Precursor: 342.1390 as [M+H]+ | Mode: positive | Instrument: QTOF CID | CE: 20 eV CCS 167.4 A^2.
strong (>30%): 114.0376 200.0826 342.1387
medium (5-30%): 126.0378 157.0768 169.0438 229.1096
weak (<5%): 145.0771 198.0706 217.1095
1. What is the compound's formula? C17H19N5OS
2. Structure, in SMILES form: Cc1nc(C)c(CNC(=O)NCc2ccc(-n3cccn3)cc2)s1
3. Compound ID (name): 3-[(2,4-dimethyl-1,3-thiazol-5-yl)methyl]-1-{[4-(1H-pyrazol-1-yl)phenyl]methyl}urea
